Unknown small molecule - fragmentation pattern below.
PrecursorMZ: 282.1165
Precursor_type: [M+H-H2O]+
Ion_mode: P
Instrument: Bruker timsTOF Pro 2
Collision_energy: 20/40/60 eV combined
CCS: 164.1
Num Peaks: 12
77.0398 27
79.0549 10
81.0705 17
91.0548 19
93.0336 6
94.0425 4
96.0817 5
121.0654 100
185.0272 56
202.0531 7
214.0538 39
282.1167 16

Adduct [M+H-H2O]+ -> M = 282.1165 + 17.0033 = 299.1198 Da
Elemental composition C14H21NO4S (+2.2 ppm, RDBE 5), picked from 28 formulas within 10 ppm.
Fragment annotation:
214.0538 C9H12NO3S+, loss of C5H8
185.0272 C8H9O3S+, loss of C6H11N
121.0654 C8H9O+, loss of C6H11NO2S
91.0548 C7H7+, loss of C7H13NO3S
77.0398 C6H5+, loss of C8H15NO3S; phenyl
Interpreted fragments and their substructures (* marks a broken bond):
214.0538 *CNS(=O)(=O)c1cccc(OCC)c1
185.0272 *S(=O)(=O)c1cccc(OCC)c1
121.0654 *c1cccc(OCC)c1
77.0398 *c1cccc(*)c1
Answer: C14H21NO4S, CCOc1cccc(S(=O)(=O)NCC2CCCC2O)c1
